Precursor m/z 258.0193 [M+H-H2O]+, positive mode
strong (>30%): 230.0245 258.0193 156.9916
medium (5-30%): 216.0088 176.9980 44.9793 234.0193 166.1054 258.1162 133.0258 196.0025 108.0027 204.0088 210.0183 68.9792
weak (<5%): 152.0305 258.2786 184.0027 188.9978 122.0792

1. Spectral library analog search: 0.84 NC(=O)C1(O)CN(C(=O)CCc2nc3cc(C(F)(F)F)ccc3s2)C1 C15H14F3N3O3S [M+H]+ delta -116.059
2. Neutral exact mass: 275.0228
3. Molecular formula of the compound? C11H8F3NO2S
4. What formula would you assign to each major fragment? 230.0245 C10H7F3NS+; 216.0088 C9H5F3NS+; 196.0025 C9H4F2NS+
5. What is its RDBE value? 7
6. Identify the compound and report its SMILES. O=C(O)CCc1nc2cc(C(F)(F)F)ccc2s1
7. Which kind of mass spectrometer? Orbitrap ID-X, MSn scans merged into one pseudo-MS2
8. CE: stepped or merged NCE 20/40/45/60
